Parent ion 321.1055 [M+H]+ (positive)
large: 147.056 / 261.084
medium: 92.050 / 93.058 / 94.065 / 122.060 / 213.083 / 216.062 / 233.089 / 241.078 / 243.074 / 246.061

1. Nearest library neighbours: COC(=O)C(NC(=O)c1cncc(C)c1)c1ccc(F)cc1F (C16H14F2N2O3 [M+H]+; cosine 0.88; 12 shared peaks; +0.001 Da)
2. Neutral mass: 320.0972
3. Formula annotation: C16H14F2N2O3
4. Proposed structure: COC(=O)C(NC(=O)c1ccc(C)nc1)c1cc(F)ccc1F
5. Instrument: Bruker timsTOF Pro 2
6. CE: 40 eV
7. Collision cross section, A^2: 179.3
